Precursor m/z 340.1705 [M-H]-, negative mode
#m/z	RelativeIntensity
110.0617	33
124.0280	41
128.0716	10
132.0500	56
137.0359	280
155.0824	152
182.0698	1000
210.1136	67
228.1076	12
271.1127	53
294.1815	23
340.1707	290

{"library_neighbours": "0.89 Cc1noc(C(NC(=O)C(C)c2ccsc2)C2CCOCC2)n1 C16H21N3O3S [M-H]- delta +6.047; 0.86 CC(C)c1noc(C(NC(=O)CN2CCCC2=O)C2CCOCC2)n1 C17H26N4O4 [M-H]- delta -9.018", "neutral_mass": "341.1773", "formula": "C16H27N3O3S", "precursor_ion": "C16H26N3O3S-", "fragments": "132.0500 C5H10NOS-; 110.0617 C6H8NO-", "groups": "amide; thioether", "smiles": "CCC(SC)C(=O)NC(c1nc(C(C)C)no1)C1CCOCC1", "instrument": "Bruker timsTOF Pro 2", "collision_energy": "stepped 20/40/60 eV", "ccs": "183.2"}
